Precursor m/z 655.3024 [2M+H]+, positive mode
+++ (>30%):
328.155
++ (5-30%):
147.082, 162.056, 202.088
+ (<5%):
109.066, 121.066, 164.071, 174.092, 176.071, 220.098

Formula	C19H21NO4
Fragments	328.155 C19H22NO4+; 202.088 C12H12NO2+; 147.082 C10H11O+
Smiles	Cc1ccccc1OCC(O)COc1ccc2c(c1)CCC(=O)N2
Instrument	Bruker timsTOF Pro 2
Collision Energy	20/40/60 eV combined
Ccs	287.9
